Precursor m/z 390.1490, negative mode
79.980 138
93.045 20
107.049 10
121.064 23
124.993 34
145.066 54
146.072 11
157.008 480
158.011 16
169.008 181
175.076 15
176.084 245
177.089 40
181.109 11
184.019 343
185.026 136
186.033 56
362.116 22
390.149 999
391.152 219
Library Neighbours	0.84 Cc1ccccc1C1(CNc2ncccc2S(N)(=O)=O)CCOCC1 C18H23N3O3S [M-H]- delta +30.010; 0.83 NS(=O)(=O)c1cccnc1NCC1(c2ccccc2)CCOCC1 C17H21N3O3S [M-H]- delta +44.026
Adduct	[M-H]-
Formula	C19H25N3O4S
Fragments	184.019 C6H6N3O2S-, 169.008 C6H5N2O2S-, 157.008 C5H5N2O2S-, 145.066 C10H9O-, 79.980 H2NO2S-
Smiles	CCOc1ccc(C2(CNc3ncccc3S(N)(=O)=O)CCOCC2)cc1
Instrument	Bruker timsTOF Pro 2
Collision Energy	40 eV
Ccs	192.4
